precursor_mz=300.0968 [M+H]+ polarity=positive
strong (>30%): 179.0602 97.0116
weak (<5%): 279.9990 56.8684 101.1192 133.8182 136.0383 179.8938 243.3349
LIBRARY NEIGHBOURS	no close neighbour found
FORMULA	C13H15F2N3OS
NAME	N-(2,2-difluoropropyl)-1-methyl-4-(2-methyl-1,3-thiazol-4-yl)-1H-pyrrole-2-carboxamide
SMILES	Cc1nc(-c2cc(C(=O)NCC(C)(F)F)n(C)c2)cs1
INSTRUMENT	Bruker timsTOF Pro 2
COLLISION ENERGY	20/40/60 eV combined
CCS	186.3
